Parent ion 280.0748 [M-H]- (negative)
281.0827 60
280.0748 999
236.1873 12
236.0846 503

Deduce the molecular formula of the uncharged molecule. C14H16ClNO3. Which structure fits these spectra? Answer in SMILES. CC1CC(C(=O)O)CCN1C(=O)c1cccc(Cl)c1. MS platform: Bruker timsTOF Pro 2. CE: stepped 20/40/60 eV. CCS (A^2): 179.6.
